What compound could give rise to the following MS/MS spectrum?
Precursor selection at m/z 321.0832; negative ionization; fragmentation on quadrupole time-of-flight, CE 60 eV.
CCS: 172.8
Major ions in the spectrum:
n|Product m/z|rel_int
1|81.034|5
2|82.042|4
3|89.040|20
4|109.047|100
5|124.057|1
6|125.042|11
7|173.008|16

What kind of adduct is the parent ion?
[M-H]-
Which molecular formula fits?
C14H15FN4O2S
Q: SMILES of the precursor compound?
Cc1cc(F)cc(S(=O)(=O)Nc2ccn(CCCC#N)n2)c1
What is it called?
N-[1-(3-cyanopropyl)-1H-pyrazol-3-yl]-3-fluoro-5-methylbenzene-1-sulfonamide
